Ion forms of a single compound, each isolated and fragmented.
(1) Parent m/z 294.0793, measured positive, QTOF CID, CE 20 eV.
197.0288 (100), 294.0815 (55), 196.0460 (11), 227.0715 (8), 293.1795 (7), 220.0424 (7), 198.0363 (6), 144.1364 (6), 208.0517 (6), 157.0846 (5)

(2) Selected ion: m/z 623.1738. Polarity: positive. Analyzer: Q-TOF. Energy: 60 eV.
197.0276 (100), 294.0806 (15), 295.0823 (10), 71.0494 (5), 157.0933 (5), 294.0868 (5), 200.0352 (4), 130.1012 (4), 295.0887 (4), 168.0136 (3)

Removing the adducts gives 311.0826 from 294.0793 as [M+H-H2O]+, 311.0833 from 623.1738 as [2M+H]+.
1. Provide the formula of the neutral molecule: C14H17NO5S
2. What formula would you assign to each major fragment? from the [M+H-H2O]+ precursor, 220.0424 C11H10NO2S+, 197.0288 C9H9O3S+, 196.0460 C9H10NO2S+
3. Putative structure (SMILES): CCS(=O)(=O)c1cccc(C(=O)NC2CC(C(=O)O)C2)c1
